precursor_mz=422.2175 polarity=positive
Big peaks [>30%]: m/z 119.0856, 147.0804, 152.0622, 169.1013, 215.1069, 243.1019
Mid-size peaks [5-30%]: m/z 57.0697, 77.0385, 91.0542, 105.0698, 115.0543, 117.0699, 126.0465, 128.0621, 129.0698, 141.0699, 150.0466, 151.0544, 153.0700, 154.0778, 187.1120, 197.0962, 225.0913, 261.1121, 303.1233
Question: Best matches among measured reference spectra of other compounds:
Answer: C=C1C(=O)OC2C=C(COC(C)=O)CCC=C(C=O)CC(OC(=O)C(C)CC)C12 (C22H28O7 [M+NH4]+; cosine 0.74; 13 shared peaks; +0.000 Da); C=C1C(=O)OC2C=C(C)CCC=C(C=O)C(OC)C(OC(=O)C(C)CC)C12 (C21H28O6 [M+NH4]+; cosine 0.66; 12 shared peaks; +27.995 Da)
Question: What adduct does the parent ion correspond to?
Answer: [M+NH4]+
Question: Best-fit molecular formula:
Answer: C22H28O7
Question: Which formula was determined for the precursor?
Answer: C22H32NO7+
Question: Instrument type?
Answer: Orbitrap ID-X, MSn scans merged into one pseudo-MS2
Question: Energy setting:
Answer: merged NCE 15/20/40/60
